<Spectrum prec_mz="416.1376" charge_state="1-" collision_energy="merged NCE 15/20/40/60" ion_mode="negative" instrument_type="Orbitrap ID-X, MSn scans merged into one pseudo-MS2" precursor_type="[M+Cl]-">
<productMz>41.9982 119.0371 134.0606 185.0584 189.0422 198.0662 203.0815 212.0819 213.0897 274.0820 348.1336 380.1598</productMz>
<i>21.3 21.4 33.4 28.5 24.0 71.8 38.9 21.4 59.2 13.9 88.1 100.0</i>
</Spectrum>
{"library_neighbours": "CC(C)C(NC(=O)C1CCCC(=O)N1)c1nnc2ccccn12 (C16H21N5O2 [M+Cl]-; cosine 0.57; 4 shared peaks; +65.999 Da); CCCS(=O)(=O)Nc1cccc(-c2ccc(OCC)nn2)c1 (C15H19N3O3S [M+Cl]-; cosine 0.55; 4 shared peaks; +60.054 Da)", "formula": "C21H23N3O4", "neutral_losses": "ClH (hydrogen chloride) to 380.1598", "name": "EiM08-20111", "smiles": "n1c(C(C)C)cc(C(=O)NC(Cc2ccccc2)C(=O)OC)c2c(C)noc12"}
